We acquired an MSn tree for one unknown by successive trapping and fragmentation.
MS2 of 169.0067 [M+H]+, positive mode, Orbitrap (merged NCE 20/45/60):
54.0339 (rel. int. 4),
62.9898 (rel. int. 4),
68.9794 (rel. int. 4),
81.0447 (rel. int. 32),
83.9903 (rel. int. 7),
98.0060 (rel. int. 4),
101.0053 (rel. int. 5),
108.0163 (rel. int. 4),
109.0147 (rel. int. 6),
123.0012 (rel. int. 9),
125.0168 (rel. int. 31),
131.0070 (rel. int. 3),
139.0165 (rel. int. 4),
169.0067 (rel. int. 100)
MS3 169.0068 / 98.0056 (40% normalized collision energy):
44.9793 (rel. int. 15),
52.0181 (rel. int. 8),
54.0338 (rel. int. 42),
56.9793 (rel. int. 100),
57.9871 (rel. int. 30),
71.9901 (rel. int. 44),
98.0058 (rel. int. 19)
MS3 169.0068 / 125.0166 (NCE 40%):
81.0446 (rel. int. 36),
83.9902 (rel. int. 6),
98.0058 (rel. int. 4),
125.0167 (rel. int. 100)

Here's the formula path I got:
C6H5N2O2S+, minus CO2 gives C5H5N2S+
Question: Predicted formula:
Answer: C6H4N2O2S
Question: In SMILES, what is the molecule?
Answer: O=C(O)c1csc2nccn12
